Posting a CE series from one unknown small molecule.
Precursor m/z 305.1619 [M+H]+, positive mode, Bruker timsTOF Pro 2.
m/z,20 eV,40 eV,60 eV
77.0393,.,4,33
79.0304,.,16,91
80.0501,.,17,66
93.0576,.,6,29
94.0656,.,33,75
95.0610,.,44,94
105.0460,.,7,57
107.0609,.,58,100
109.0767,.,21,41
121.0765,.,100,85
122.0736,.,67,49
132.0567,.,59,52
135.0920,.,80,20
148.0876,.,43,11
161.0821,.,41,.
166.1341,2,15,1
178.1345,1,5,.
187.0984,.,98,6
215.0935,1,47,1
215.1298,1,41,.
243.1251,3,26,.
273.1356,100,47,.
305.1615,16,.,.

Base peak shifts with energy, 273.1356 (C14H17N4O2+) first, then 107.0609 (C6H7N2+) at the top of the ramp.
Dominant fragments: 273.1356 C14H17N4O2+; 243.1251 C13H15N4O+; 215.1298 C12H15N4+; 215.0935 C11H11N4O+; 187.0984 C10H11N4+; 166.1341 C9H16N3+; 148.0876 C8H10N3+; 135.0920 C8H11N2+. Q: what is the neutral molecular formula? C15H20N4O3. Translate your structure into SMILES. c1(C(=O)N2CCC(c3c[nH]nc3C)CC2)conc1COC.
